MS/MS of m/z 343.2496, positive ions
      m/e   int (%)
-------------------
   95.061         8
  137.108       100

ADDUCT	[M+H]+
NEUTRAL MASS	342.2420
CANDIDATE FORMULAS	C20H30N4O (+1.1 ppm), C20H38S2 (+2.4 ppm), C19H35ClN2O (-4.3 ppm), C13H27FN10 (+5.6 ppm), C12H31FN6O4 (+9.5 ppm); 15 CHNOPSFCl formulas within 10 ppm
FORMULA	C20H30N4O
FRAGMENTS	137.108 C8H13N2+; 95.061 C5H7N2+
SMILES	Cc1nn(C(C)C)cc1CNCC1OCCN(C)C1c1ccccc1
INSTRUMENT	Bruker timsTOF Pro 2
COLLISION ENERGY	20 eV
CCS	189.4
